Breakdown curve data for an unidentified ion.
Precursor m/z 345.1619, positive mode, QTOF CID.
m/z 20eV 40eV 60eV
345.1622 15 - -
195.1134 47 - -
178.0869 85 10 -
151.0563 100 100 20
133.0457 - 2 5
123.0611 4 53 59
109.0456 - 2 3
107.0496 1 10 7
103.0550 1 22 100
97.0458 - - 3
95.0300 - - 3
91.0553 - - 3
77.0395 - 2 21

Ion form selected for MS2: [M+H]+
Formula: C19H21FN2O3
Suggested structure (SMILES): CNC(=O)COc1ccccc1CNC1CCOc2ccc(F)cc21
